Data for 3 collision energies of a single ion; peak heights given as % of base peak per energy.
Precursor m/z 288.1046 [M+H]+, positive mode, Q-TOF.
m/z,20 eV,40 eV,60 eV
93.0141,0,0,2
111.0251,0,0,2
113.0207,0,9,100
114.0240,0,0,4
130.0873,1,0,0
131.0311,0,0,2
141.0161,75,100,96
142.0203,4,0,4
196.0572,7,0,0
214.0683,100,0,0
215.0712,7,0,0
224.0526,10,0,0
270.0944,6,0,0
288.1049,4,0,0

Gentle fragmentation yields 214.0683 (C10H10F2NO2+) as the main ion, while stronger fragmentation makes 113.0207 (C6H3F2+) the main ion.
{"fragments": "224.0526 C11H8F2NO2+, 214.0683 C10H10F2NO2+, 141.0161 C7H3F2O+, 113.0207 C6H3F2+", "formula": "C13H15F2NO4", "smiles": "CCOC(=O)C(C)(O)CNC(=O)c1ccc(F)cc1F"}
